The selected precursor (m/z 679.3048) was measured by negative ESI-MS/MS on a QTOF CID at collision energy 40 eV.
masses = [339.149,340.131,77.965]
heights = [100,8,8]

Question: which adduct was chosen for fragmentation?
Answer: [2M-H]-
Question: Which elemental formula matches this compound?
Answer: C15H24N4O3S
Question: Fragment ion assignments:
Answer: 339.149 C15H23N4O3S-; 77.965 NO2S-
Question: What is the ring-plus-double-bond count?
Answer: 6
Question: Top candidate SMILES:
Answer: Cc1cc(C)cc(NC(=O)CN2CCCN(S(N)(=O)=O)CC2)c1
Question: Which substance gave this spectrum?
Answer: N-(3,5-dimethylphenyl)-2-(4-sulfamoyl-1,4-diazepan-1-yl)acetamide
